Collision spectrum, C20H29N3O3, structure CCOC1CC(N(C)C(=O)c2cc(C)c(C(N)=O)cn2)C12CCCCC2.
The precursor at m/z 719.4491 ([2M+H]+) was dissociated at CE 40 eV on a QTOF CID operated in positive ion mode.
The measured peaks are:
+++ (above 30% of base peak)	167.144 360.228
++ (5-30%)	85.064 121.102 194.092
+ (below 5%)	93.071 168.139
Ion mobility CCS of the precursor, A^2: 275.1
